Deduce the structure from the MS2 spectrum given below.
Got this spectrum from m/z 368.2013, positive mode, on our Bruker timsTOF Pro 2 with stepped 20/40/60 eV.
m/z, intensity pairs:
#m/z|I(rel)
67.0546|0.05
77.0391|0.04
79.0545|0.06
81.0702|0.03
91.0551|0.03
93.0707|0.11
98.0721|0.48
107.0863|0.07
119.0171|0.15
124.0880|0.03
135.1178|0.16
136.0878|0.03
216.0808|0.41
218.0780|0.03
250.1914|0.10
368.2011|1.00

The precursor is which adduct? [M+H]+
Neutral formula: C18H29N3O3S
What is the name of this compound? 4-cyclohexyl-N-[1-(1,1-dioxo-1lambda6-thiolan-3-yl)-3-methyl-1H-pyrazol-5-yl]butanamide
Write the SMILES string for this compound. Cc1cc(NC(=O)CCCC2CCCCC2)n(C2CCS(=O)(=O)C2)n1
